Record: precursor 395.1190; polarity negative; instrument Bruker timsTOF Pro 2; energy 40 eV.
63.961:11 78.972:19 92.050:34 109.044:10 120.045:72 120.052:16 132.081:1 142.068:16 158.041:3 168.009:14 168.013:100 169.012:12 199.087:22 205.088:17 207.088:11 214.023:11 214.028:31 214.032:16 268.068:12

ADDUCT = [M-H]-
FORMULA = C17H21FN4O4S
FRAGMENTS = 207.088 C9H11N4O2-, 78.972 HNO2S-, 63.961 O2S-
GROUPS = sulfonamide, benzene ring, pyrrolidine, pyrimidine, aryl fluoride
SMILES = Cn1c(N2CCC(NS(=O)(=O)Cc3ccccc3F)C2)cc(=O)n(C)c1=O
